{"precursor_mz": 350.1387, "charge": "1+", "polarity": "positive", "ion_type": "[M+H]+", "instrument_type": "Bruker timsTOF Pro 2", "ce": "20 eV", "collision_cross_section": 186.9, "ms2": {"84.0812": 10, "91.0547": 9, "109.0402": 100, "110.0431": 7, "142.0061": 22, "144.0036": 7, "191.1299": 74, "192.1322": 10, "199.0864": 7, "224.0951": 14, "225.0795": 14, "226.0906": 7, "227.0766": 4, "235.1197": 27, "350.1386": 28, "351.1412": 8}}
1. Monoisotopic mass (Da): 349.1306
2. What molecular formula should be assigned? C16H20ClN5O2
3. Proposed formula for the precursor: C16H21ClN5O2+
4. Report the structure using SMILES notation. Cn1cc(C(=O)NCC2CCCN2C(=O)c2cc(Cl)cn2C)cn1
